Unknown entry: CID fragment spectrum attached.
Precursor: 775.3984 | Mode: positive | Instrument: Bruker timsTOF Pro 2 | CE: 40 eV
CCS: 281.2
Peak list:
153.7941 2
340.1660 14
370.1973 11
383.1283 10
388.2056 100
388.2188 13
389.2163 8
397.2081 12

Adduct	[2M+H]+
Precursor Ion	C42H53F2N6O6+
Formula	C21H26FN3O3
Groups	amide, alcohol, benzene ring, piperidine, pyrazole, aryl fluoride
Smiles	CC1Cc2c(C(=O)N3CCC(O)(Cc4cccc(F)c4)CC3)n[nH]c2C(C)O1
